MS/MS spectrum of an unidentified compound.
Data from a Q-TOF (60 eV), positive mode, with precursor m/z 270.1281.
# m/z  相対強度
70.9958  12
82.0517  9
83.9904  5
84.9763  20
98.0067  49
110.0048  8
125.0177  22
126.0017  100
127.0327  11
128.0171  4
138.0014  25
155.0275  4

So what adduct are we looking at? [M+H]+. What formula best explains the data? C12H19N3O2S. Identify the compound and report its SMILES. CCC1COCCN1C(=O)c1csc(CCN)n1. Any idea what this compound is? 2-[4-(3-ethylmorpholine-4-carbonyl)-1,3-thiazol-2-yl]ethan-1-amine.
